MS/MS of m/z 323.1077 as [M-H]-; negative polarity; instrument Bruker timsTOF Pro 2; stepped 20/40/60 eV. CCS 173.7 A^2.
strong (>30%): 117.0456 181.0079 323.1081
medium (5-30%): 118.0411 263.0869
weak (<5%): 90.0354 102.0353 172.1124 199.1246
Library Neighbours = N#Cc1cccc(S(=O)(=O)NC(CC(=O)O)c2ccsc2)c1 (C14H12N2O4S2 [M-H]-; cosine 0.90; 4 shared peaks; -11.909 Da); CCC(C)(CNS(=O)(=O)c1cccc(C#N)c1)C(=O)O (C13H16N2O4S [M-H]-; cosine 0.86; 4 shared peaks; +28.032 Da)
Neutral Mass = 324.1144
Formula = C15H20N2O4S
Fragments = 263.0869 C13H15N2O2S-; 181.0079 C7H5N2O2S-
Smiles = CC(C)(C)CC(CC(=O)O)NS(=O)(=O)c1ccc(C#N)cc1
